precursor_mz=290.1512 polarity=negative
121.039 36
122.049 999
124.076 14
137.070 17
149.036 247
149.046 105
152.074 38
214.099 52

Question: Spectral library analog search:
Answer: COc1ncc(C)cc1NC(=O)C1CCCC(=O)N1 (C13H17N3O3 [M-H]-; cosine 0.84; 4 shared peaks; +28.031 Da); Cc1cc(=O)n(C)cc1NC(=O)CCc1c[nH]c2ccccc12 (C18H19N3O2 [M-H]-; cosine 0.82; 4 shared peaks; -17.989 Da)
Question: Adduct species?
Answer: [M-H]-
Question: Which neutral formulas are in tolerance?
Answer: C15H21N3O3 (+0.6 ppm), C13H23F2N3S (+1.4 ppm), C12H22FN3O4 (-3.3 ppm), C13H18FN7 (-7.9 ppm); 15 CHNOPSFCl formulas within 10 ppm
Question: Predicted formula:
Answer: C15H21N3O3
Question: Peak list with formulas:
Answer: 214.099 C12H12N3O-; 152.074 C8H10NO2-; 149.036 C7H5N2O2-; 122.049 C6H6N2O-; 121.039 C6H5N2O-
Question: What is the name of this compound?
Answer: N-(6-methoxy-2-methylpyridin-3-yl)-2-(2-oxoazepan-3-yl)acetamide
Question: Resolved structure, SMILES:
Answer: COc1ccc(NC(=O)CC2CCCCNC2=O)c(C)n1
Question: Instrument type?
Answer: Bruker timsTOF Pro 2
Question: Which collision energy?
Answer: 40 eV
Question: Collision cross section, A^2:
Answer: 174.8
